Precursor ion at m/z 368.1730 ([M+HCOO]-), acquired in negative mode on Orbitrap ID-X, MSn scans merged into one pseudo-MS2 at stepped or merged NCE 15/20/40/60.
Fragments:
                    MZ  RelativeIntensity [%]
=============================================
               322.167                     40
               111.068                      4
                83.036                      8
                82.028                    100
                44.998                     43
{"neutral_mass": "323.1746", "candidate_formulas": "C10H23ClFN9 (-0.3 ppm), C18H21N5O (+0.6 ppm), C10H22F5N5O (+1.1 ppm), C14H26FNO6 (+1.2 ppm), C15H30FNOS2 (-1.5 ppm); 11 CHNOPSFCl formulas within 5 ppm", "formula": "C18H21N5O", "fragments": "322.167 C18H20N5O-; 83.036 C2H3N4-; 82.028 C2H2N4-", "neutral_losses": "CH2O2 (formic acid from the adduct) to 322.167", "smiles": "CCOc1ccc(CNc2ccc(CNc3ncn[nH]3)cc2)cc1"}
